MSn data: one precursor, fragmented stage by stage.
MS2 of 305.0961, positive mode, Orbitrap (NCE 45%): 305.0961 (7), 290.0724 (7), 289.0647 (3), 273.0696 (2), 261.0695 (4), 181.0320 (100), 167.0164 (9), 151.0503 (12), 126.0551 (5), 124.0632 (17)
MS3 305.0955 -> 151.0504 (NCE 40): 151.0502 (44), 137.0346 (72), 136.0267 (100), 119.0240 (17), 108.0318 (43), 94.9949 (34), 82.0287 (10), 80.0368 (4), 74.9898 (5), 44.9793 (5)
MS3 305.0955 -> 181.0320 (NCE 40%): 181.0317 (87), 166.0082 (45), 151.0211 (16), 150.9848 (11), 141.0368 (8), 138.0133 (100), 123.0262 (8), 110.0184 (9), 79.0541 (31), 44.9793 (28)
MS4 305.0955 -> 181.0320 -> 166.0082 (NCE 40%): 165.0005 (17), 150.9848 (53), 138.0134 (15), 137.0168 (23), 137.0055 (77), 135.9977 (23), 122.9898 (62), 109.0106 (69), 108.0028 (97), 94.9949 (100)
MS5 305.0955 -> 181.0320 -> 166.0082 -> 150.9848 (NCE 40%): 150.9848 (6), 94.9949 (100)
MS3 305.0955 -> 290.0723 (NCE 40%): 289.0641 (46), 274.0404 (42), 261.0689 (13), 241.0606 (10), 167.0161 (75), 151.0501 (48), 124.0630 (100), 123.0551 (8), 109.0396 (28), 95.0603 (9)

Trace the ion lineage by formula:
C15H17N2O3S+ -(C8H10OS)-> C7H7N2O2+
C15H17N2O3S+ -(C6H8N2O)-> C9H9O2S+ -(CH3)-> C8H6O2S+ -(CH3)-> C7H3O2S+
C15H17N2O3S+ -(CH3)-> C14H14N2O3S+
{"adduct": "[M+H]+", "formula": "C15H16N2O3S", "smiles": "COc1ccc(NC(=O)c2ccc(SC)cc2OC)cn1"}
